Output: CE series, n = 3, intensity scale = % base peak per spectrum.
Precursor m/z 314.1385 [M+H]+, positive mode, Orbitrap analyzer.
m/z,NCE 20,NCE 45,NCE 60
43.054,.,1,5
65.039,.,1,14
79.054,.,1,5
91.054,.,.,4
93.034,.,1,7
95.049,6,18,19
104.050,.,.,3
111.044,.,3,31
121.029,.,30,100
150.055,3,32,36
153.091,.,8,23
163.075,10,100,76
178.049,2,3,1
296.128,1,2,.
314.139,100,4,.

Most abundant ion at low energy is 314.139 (C18H20NO4+); at high energy it is 121.029 (C7H5O2+).
- Assign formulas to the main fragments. 163.075 C10H11O2+; 150.055 C8H8NO2+; 121.029 C7H5O2+; 95.049 C6H7O+; 65.039 C5H5+
- What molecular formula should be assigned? C18H19NO4
- Proposed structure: CCCOc1cccc(C(=O)Nc2ccc3c(c2)OCCO3)c1
